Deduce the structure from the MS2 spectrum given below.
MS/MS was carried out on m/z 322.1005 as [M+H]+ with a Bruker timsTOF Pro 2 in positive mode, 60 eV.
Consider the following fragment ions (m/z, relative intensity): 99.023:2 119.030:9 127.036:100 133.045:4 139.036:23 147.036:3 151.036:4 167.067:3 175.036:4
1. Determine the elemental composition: C15H13F2N3O3
2. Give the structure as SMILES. O=C(O)c1cc(NC(=O)C2(c3c(F)cccc3F)CCC2)n[nH]1
